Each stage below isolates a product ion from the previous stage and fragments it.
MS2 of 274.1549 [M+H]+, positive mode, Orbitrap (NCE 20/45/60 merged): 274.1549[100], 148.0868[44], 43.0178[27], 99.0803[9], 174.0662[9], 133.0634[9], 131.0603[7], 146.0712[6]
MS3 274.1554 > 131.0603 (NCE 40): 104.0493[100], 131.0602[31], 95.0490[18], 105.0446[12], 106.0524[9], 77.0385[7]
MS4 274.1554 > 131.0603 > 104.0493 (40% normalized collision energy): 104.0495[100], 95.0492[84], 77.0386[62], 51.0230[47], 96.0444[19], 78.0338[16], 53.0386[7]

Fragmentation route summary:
C15H20N3O2+ -(C7H13NO2)-> C8H7N2+ -(CHN)-> C7H6N+
FORMULA: C15H19N3O2
SMILES: Cc1cc(NC(=O)C2OC(C)CC2C)cc2[nH]ncc12
